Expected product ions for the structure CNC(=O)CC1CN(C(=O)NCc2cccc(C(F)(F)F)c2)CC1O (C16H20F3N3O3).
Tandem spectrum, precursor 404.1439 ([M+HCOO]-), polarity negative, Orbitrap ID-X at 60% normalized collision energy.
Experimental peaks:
{"x": [44.998,72.045,80.050,127.087,137.072,139.087,157.098,176.027], "ab": [1.00,0.06,0.03,0.03,0.02,0.08,0.09,0.03], "assignment": ["","C3H6NO-","C5H6N-","C6H11N2O-","C7H9N2O-","C7H11N2O-","C7H13N2O2-",""]}
